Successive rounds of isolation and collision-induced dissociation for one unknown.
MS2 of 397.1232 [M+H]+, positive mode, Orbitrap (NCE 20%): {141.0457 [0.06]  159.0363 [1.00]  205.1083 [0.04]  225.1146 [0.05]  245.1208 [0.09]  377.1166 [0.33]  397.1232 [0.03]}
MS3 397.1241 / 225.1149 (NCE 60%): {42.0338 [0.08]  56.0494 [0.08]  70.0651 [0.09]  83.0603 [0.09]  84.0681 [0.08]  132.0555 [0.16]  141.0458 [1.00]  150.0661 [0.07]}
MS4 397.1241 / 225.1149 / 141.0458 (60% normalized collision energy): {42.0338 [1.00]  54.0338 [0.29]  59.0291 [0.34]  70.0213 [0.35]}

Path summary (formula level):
C18H20ClF2N4O2+, minus C8H6ClFO gives C10H14FN4O+, minus C4H8N2 gives C6H6FN2O+
Candidate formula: C18H19ClF2N4O2. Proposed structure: Cn1cc(C(=O)N2CCN(C(=O)Cc3ccc(Cl)cc3)CC2)c(C(F)F)n1.
